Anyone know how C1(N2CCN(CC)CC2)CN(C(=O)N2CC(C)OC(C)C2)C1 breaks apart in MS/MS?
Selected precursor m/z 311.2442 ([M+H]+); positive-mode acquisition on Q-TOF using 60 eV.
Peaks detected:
84.081 999 C5H10N+
111.092 794 C6H11N2+
97.076 564 C5H9N2+
123.092 421 C7H11N2+
84.045 380 C4H6NO+
138.116 367 C8H14N2+
96.081 351 C6H10N+
125.108 338 C7H13N2+
196.145 245 C10H18N3O+
83.061 214 C4H7N2+
153.139 192 C9H17N2+
82.065 174 C5H8N+
